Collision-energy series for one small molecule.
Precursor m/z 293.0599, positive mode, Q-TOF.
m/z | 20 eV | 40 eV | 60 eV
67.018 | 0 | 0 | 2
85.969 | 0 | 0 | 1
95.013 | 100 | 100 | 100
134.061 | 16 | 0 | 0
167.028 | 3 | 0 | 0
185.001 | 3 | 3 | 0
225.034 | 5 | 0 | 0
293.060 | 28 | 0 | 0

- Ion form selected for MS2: [M+H]+
- For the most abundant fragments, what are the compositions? 134.061 C8H8NO+; 95.013 C5H3O2+
- Which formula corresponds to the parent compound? C13H12N2O4S
- Candidate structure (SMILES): COC(=O)c1cnc(N(C(=O)c2ccco2)C2CC2)s1
